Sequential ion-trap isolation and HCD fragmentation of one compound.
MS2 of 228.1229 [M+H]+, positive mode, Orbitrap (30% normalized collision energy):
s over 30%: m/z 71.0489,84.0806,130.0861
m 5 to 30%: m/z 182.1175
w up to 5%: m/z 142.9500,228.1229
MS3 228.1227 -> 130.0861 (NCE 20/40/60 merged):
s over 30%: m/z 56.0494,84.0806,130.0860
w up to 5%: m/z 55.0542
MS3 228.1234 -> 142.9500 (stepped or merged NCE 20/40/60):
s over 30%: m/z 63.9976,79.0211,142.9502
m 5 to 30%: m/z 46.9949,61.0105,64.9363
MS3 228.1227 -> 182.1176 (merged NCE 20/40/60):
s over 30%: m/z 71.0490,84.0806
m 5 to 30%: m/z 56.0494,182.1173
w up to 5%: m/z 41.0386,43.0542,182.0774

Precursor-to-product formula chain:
C11H18NO4+ -(C5H6O2)-> C6H12NO2+
C11H18NO4+ -(CH2O2)-> C10H16NO2+
1. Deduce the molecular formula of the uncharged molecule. C11H17NO4
2. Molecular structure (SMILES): O=C(O)C1CCCCN1C(=O)C1CCCO1
